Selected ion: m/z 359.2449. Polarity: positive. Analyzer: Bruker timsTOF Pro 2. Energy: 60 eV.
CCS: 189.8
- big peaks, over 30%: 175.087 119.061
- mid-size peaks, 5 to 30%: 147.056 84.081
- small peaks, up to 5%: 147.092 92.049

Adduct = [M+H]+
Formula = C20H30N4O2
Groups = amide; tertiary amine; benzene ring; piperidine; imidazole
Smiles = CCn1c(=O)n(CC(=O)NC2CCN(C(C)(C)C)CC2)c2ccccc21
